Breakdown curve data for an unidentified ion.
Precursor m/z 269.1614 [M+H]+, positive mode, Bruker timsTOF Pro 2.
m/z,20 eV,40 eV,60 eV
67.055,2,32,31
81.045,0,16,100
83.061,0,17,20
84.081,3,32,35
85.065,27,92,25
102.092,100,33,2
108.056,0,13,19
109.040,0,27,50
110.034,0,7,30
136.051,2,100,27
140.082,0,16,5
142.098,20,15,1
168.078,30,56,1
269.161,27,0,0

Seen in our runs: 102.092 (C5H12NO+) tops the low-energy scan, 81.045 (C4H5N2+) tops the high-energy scan.
fragments: 168.078 C7H10N3O2+; 142.098 C6H12N3O+; 140.082 C6H10N3O+; 136.051 C6H6N3O+; 110.034 C4H4N3O+; 109.040 C5H5N2O+; 108.056 C5H6N3+; 102.092 C5H12NO+
formula: C12H20N4O3
smiles: COCCn1cc(NC(=O)NCC2CCCO2)cn1
